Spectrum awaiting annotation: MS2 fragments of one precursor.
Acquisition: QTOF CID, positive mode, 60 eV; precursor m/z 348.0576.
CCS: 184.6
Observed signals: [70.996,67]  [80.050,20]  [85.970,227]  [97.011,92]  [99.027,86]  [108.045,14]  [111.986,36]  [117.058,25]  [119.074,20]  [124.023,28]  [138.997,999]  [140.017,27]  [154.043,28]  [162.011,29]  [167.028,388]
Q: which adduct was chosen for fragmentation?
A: [M+H]+
Q: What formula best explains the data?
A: C16H14ClN3O2S
Q: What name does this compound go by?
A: 2-(5-chloro-2,3-dihydro-1H-indol-1-yl)-N-(4-cyclopropyl-1,3-thiazol-2-yl)-2-oxoacetamide
Q: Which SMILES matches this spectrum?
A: O=C(Nc1nc(C2CC2)cs1)C(=O)N1CCc2cc(Cl)ccc21
